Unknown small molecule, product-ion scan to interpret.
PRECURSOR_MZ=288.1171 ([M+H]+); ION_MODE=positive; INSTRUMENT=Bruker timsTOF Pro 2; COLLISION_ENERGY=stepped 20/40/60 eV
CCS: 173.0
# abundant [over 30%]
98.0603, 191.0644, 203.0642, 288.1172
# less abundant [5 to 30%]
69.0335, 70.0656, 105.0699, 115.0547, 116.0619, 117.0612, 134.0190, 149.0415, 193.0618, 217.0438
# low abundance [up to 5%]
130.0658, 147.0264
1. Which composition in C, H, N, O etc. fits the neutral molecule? C15H17N3OS
2. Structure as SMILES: Cc1ccccc1-c1cnc(NC(=O)C2CCNC2)s1
